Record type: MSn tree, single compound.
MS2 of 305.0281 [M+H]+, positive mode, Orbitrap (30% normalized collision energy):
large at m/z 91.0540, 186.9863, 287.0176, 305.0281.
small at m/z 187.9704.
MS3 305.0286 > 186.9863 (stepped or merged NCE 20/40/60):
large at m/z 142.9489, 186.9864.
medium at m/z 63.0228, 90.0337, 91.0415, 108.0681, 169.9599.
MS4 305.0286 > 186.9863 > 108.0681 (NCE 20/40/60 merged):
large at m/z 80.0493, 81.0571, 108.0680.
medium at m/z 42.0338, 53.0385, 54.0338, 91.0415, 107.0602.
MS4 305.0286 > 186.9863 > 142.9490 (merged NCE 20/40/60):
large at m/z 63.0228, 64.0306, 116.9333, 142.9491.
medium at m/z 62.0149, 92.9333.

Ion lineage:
C14H14BrN2O+ -(C8H6O)-> C6H8BrN2+ -(Br)-> C6H8N2+
C14H14BrN2O+ -(C8H6O)-> C6H8BrN2+ -(CH4N2)-> C5H4Br+
1. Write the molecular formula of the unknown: C14H13BrN2O
2. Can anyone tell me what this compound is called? N-(5-bromo-6-methylpyridin-2-yl)-2-phenylacetamide
3. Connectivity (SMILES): c1cccc(CC(=O)Nc2ccc(Br)c(C)n2)c1
